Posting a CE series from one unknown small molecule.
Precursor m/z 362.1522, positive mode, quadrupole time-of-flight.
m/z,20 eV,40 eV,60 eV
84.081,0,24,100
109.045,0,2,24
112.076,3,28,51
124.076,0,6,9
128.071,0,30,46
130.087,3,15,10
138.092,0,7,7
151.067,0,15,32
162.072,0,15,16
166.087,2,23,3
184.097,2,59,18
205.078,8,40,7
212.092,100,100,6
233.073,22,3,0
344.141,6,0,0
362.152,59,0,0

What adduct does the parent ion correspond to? [M+H]+
Assign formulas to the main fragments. 233.073 C12H10FN2O2+; 205.078 C11H10FN2O+; 151.067 C8H8FN2+; 130.087 C6H12NO2+; 128.071 C6H10NO2+; 112.076 C6H10NO+; 109.045 C7H6F+; 84.081 C5H10N+
Neutral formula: C18H20FN3O4
Structure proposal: Cc1ccc(-c2noc(CCC(=O)N3CCCC(C(=O)O)C3)n2)cc1F
